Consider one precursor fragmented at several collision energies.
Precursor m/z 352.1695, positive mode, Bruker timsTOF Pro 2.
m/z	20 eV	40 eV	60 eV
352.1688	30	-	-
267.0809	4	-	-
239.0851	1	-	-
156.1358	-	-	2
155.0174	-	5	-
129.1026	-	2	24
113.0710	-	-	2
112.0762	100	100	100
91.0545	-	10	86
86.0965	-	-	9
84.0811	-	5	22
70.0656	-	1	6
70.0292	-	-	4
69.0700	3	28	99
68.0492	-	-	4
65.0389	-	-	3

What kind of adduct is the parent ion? [M+H]+. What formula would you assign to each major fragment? 129.1026 C6H13N2O+, 112.0762 C6H10NO+, 91.0545 C7H7+, 84.0811 C5H10N+, 69.0700 C5H9+. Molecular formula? C17H25N3O3S. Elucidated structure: Cc1ccc(S(=O)(=O)N2CCN(C(=O)N3CCCCC3)CC2)cc1.
